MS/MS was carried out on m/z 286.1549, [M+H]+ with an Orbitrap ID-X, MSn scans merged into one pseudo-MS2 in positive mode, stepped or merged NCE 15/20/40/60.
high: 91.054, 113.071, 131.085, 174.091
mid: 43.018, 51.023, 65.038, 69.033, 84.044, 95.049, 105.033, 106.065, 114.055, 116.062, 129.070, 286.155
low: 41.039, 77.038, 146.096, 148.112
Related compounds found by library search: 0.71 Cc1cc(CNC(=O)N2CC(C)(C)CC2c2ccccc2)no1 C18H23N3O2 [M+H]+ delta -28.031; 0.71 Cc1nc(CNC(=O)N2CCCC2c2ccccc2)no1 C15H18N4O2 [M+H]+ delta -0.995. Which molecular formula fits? C16H19N3O2. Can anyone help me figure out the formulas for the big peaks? 174.091 C11H12NO+; 131.085 C10H11+; 129.070 C10H9+; 113.071 C5H9N2O+; 91.054 C7H7+; 84.044 C4H6NO+; 69.033 C4H5O+; 43.018 C2H3O+. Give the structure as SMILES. Cc1cc(CNC(=O)N2CCCC2c2ccccc2)no1.
